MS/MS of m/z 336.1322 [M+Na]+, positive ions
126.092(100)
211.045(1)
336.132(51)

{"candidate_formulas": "C17H19N3O3 (+1.1 ppm), C12H20ClN7O (+3.8 ppm), C11H21F2N3O5 (-6.2 ppm), C12H25FNO5P (-7.9 ppm); 35 CHNOPSFCl formulas within 10 ppm", "formula": "C17H19N3O3", "precursor_ion": "C17H19N3NaO3+", "fragments": "126.092 C7H12NO+", "smiles": "O=C(OCCN1CCCCC1=O)c1c[nH]nc1-c1ccccc1", "instrument": "Bruker timsTOF Pro 2", "collision_energy": "20 eV", "ccs": "176.1"}
